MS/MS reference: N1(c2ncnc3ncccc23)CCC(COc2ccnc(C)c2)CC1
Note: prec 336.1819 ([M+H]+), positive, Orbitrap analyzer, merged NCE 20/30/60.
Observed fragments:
big peaks (> 30 %): 227.1293 [C13H15N4+] / 336.1821 [C19H22N5O+] / 159.0664 [C8H7N4+]. mid-size peaks (5–30 %): 199.0977 [C11H11N4+] / 173.0821 [C9H9N4+] / 110.0599 [C6H8NO+]. small peaks (≤ 5 %): 147.0664 [C7H7N4+] / 132.0555 [C7H6N3+] / 81.0697 [C6H9+] / 171.0664 [C9H7N4+] / 69.0697 [C5H9+].
